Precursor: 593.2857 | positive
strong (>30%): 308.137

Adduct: [2M+Na]+
Neutral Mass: 285.1477
Formula: C16H19N3O2
Fragments: 308.137 C16H19N3NaO2+
Instrument: Bruker timsTOF Pro 2
Collision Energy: 20/40/60 eV combined
Ccs: 238.0
